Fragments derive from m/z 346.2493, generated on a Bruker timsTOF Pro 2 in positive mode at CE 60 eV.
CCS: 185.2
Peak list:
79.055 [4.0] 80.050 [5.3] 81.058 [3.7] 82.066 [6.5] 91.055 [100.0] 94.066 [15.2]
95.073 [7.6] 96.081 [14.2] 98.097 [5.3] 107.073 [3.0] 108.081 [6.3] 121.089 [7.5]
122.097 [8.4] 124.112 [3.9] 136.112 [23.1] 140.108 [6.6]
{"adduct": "[M+H]+", "formula": "C20H31N3O2", "groups": "amide; tertiary amine; benzene ring; piperidine; morpholine", "smiles": "CCC(C(N)=O)N1CCC2(CC1)CN(Cc1ccccc1)CC(C)O2"}
